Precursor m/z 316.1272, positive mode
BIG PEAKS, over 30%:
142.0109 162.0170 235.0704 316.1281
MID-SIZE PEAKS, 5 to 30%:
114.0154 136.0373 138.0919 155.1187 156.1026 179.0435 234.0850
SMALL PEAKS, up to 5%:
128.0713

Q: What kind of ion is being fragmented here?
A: [M+H]+
Q: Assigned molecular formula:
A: C14H16F3N3O2
Q: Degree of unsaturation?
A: 7
Q: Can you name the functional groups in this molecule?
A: amide; trifluoromethyl
Q: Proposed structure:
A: O=C(NC1CN(C(=O)c2c[nH]c(C(F)(F)F)c2)C1)C1CCC1
Q: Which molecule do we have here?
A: N-{1-[5-(trifluoromethyl)-1H-pyrrole-3-carbonyl]azetidin-3-yl}cyclobutanecarboxamide
Q: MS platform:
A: Bruker timsTOF Pro 2
Q: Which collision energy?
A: stepped 20/40/60 eV
Q: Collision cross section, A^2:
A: 173.2
